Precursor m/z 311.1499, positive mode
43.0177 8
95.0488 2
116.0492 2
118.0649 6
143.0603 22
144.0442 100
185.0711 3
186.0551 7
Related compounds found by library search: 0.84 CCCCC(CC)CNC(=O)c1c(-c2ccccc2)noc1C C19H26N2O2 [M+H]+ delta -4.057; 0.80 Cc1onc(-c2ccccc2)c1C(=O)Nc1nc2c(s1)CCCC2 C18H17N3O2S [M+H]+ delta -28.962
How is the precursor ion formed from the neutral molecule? [M+H]+
Give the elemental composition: C17H18N4O2
Assign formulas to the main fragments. 144.0442 C9H6NO+; 143.0603 C9H7N2+; 43.0177 C2H3O+
Assigned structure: Cc1onc(-c2ccccc2)c1C(=O)NCCCn1ccnc1
Instrument: Orbitrap ID-X
Collision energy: 60% (normalized)
